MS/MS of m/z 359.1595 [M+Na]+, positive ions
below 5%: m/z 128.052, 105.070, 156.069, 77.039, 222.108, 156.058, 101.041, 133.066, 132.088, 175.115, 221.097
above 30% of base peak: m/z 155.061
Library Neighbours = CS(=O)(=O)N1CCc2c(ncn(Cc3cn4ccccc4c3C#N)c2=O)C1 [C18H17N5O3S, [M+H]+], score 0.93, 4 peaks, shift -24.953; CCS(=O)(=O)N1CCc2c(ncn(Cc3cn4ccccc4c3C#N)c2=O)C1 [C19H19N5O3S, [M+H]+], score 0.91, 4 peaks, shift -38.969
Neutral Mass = 336.1699
Candidate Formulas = C18H20N6O (+1.2 ppm), C10H24N8O3S (+3.2 ppm), C17H30ClFOS (+3.8 ppm), C22H24O3 (-6.7 ppm), C12H25ClN6O3 (+7.8 ppm); 41 CHNOPSFCl formulas within 10 ppm
Formula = C18H20N6O
Fragments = 155.061 C10H7N2+
Smiles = COC1CC(c2nncn2C)N(Cc2cn3ccccc3c2C#N)C1
Instrument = Bruker timsTOF Pro 2
Collision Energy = 60 eV
Ccs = 185.7
